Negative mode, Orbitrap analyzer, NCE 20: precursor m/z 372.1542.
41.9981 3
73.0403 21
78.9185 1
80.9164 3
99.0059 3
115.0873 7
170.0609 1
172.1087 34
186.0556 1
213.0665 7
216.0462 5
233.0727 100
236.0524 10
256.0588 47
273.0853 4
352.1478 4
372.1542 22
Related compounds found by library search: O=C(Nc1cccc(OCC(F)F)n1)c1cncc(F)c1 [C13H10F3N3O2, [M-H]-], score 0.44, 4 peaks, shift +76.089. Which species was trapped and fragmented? [M-H]-. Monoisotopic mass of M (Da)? 373.1613. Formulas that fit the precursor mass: C17H22F3N3O3 (+0.4 ppm), C12H23ClF3N7O (+2.7 ppm), C11H23F3N7O2P (+3.2 ppm); 39 CHNOPSFCl formulas within 5 ppm. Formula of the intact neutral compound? C17H22F3N3O3. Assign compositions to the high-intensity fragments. 256.0588 C12H9F3NO2-, 233.0727 C12H10FN2O2-, 172.1087 C7H14N3O2-. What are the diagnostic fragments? 41.9981 = cyanate. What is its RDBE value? 7. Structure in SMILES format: CC(C)(C)NC(=O)NC(=O)CNC1Cc2ccccc2OC1C(F)(F)F.
